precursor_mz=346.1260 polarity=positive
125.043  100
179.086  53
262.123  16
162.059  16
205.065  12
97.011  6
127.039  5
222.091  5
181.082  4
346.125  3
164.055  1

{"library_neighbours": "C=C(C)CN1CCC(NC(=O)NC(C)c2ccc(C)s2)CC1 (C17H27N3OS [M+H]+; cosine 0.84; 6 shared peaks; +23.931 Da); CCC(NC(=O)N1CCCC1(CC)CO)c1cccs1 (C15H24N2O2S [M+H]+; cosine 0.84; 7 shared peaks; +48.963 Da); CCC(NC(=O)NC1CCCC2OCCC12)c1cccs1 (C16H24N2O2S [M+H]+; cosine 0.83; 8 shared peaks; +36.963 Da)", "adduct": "[M+H]+", "neutral_mass": "345.1181", "formula": "C14H23N3O3S2", "smiles": "CCC(NC(=O)NC1CCN(S(C)(=O)=O)CC1)c1cccs1", "instrument": "Bruker timsTOF Pro 2", "collision_energy": "20 eV", "ccs": "174.6"}
